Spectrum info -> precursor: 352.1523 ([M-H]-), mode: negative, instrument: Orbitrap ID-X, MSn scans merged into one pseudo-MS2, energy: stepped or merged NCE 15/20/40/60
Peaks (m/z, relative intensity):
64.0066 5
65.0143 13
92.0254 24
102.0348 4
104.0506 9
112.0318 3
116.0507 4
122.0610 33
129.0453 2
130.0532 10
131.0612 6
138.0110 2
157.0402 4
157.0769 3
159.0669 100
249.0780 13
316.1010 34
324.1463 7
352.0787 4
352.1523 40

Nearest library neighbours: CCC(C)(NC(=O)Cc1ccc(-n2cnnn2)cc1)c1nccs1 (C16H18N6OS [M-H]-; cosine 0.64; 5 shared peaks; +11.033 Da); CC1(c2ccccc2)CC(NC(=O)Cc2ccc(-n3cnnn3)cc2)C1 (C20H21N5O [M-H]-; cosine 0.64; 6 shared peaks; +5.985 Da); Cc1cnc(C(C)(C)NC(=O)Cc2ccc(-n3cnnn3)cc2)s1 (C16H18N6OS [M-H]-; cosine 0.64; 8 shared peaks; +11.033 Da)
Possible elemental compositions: C9H20F5N7O2 (-0.8 ppm), C16H29ClFNO2S (+1.2 ppm), C17H19N7O2 (-1.3 ppm), C22H21F2NO (+1.3 ppm), C18H28NO2PS (+4.9 ppm); 28 CHNOPSFCl formulas within 5 ppm
From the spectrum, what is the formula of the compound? C17H19N7O2
Top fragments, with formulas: 159.0669 C8H7N4-, 130.0532 C8H6N2-, 122.0610 C7H8NO-, 92.0254 C4H2N3-, 65.0143 C3HN2-
From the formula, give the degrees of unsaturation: 12
Tentative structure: O=C(Cc1ccc(-n2cnnn2)cc1)Nc1cnn(CC2CCCO2)c1
